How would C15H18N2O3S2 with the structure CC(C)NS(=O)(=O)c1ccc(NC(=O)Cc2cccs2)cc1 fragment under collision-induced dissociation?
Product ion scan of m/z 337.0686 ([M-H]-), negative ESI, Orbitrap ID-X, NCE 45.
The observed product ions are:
tall, 30-100%: 239.050. medium, 5-30%: 97.011,175.087,213.070,92.050,159.056,63.962.
